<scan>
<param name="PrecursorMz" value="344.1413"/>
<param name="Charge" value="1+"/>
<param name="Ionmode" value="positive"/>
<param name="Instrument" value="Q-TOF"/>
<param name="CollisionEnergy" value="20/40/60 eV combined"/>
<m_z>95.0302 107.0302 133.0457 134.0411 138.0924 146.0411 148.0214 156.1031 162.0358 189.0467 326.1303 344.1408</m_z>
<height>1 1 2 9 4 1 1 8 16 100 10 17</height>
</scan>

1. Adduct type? [M+H]+
2. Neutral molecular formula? C18H18FN3O3
3. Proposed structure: O=C(O)C1CC12CCN(C(=O)c1c[nH]nc1-c1ccc(F)cc1)CC2
